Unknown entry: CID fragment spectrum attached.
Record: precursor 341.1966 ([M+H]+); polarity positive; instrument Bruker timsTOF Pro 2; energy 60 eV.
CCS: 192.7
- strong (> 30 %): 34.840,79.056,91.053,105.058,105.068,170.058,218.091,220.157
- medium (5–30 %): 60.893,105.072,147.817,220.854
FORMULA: C19H24N4O2
GROUPS: amide, benzene ring, pyrazole
SMILES: CC(C)C(=O)N(C)Cc1ccc(C(=O)N2CCc3[nH]ncc3C2)cc1
